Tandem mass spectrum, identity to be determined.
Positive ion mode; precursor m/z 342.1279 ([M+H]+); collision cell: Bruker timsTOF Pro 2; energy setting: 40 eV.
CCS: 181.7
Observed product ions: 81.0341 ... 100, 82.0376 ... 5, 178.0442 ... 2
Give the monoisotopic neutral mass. 341.1198. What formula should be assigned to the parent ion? C18H20N3O2S+. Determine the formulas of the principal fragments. 81.0341 C5H5O+. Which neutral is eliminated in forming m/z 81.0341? C13H15N3OS. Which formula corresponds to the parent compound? C18H19N3O2S. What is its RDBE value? 11. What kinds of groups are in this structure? thioether, benzene ring, furan. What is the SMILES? c1ccc(-c2nnc(SC3CCOCC3)n2Cc2ccco2)cc1.
